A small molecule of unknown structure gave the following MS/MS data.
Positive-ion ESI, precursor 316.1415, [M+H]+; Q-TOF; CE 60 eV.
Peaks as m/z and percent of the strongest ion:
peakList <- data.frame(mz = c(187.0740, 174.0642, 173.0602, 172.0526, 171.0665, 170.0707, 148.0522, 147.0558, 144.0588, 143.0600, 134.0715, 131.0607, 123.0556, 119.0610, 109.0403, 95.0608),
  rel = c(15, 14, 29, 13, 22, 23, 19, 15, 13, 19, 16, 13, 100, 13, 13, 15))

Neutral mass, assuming [M+H]+: 316.1415 - 1.0073 = 315.1342 Da.
36 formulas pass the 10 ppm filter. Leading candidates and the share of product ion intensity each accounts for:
C12H18FN5O4 -0.2 ppm, 82%
C15H17N5O3 +3.4 ppm, 100%
C10H15F2N9O -8.1 ppm, 86%
C20H17N3O -9.3 ppm, 83%
Annotation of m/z 172.0526 as C9H6N3O+ requires C15H17N5O3; C10H15F2N9O cannot supply it.
On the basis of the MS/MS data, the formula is C15H17N5O3 (+3.4 ppm; 10 rings and double bonds).
Main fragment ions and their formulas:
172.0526 C9H6N3O+, loss of C6H12N2O2
148.0522 C7H6N3O+, loss of C8H12N2O2
147.0558 C8H7N2O+, loss of C7H11N3O2
134.0715 C7H8N3+, loss of C8H10N2O3
131.0607 C8H7N2+, loss of C7H11N3O3
123.0556 C6H7N2O+, loss of C9H11N3O2
119.0610 C7H7N2+, loss of C8H11N3O3
109.0403 C5H5N2O+, loss of C10H13N3O2
95.0608 C5H7N2+, loss of C10H11N3O3
Fragmentation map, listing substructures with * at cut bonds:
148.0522 *Nc1cn(*)nc1-c1ccco1
147.0558 *c1cn(C)nc1-c1ccco1
123.0556 *c1cn(C)nc1COC
95.0608 *Cc1nn(C)cc1*
Confirmed: N(C(=O)c1cn(C)nc1COC)c1cn(C)nc1-c1ccco1 (C15H17N5O3).
